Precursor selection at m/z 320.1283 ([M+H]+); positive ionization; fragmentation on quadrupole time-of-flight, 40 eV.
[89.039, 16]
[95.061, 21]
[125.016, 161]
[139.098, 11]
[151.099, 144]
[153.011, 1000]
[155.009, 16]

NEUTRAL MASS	319.1200
FORMULA	C15H18ClN5O
FRAGMENTS	153.011 C8H6ClO+, 151.099 C7H11N4+, 125.016 C7H6Cl+
DIAGNOSTIC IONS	125.016 = chlorobenzyl
SMILES	Cc1ccc(C(=O)N2CCCC2c2nc(N)n(C)n2)c(Cl)c1
